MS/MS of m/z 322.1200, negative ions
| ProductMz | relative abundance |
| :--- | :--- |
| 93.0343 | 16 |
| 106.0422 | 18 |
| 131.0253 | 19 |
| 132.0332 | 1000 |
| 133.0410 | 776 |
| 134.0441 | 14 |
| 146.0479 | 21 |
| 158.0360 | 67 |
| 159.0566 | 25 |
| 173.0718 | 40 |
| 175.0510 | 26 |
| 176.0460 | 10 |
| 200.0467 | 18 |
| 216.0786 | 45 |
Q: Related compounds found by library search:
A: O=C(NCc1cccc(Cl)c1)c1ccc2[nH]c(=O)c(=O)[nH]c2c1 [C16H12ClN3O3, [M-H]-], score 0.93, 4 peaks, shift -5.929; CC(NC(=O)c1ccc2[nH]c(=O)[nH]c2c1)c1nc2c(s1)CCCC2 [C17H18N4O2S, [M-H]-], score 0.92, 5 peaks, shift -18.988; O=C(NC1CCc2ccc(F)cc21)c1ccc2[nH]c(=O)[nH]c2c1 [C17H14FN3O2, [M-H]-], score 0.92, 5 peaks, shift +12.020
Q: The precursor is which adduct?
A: [M-H]-
Q: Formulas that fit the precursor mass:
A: C18H17N3O3 (+0.9 ppm), C11H14FN9O2 (+5.7 ppm), C9H22N7O2PS (-6.4 ppm), C18H17F4N (-7.5 ppm), C14H23ClFNO4 (-8.3 ppm); 44 CHNOPSFCl formulas within 10 ppm
Q: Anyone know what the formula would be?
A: C18H17N3O3
Q: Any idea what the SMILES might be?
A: c1cccc2c1OCC(C)N(C(=O)c1ccc3[nH]c(=O)[nH]c3c1)C2
Q: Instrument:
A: Bruker timsTOF Pro 2
Q: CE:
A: 60 eV
Q: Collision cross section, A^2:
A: 181.0
